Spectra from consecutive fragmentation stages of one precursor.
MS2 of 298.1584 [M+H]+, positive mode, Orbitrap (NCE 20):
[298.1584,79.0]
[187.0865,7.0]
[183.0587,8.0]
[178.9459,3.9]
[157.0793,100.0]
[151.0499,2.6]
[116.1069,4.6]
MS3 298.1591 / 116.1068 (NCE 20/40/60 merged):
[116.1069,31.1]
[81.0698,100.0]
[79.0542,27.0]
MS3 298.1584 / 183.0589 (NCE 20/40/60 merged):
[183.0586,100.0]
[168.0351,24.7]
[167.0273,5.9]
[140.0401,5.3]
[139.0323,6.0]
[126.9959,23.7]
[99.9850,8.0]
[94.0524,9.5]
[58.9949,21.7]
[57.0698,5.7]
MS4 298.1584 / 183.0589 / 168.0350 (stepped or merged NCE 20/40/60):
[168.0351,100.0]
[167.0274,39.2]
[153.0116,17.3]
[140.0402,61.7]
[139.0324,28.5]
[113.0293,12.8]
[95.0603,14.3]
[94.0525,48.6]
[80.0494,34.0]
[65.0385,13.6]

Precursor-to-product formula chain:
C14H24N3O2S+, minus C8H10N2OS gives C6H14NO+
C14H24N3O2S+, minus C6H13NO gives C8H11N2OS+, minus CH3 gives C7H8N2OS+
Question: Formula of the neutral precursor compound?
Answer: C14H23N3O2S
Question: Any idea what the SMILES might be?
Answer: C1(O)CC(NC(=O)Nc2ncc(C(C)(C)C)s2)C1(C)C
